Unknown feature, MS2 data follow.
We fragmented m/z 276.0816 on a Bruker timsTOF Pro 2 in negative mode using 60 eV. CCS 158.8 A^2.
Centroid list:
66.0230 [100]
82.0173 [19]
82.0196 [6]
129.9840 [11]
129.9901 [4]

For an [M-H]- ion, the uncharged species has mass 276.0816 + 1.0073 = 277.0889 Da.
My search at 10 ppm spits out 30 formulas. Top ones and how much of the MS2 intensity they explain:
C13H15N3O2S +1.4 ppm, 100%
C10H16FN3O3S -2.8 ppm, 100%
C10H13F2N3O4 +5.3 ppm, 100%
Both C13H15N3O2S and C10H13F2N3O4 account for the product ions equally. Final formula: C13H15N3O2S (+1.4 ppm, RDBE 8).
Explained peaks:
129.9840 C3H2N2O2S-, loss of C10H12N
66.0230 C3H2N2-, loss of C10H12NO2S
Observed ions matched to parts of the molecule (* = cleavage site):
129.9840 *S(=O)(=O)c1cn[nH]c1
66.0230 *c1cn[nH]c1
Correct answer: CC1Cc2ccccc2N(S(=O)(=O)c2cn[nH]c2)C1 with formula C13H15N3O2S
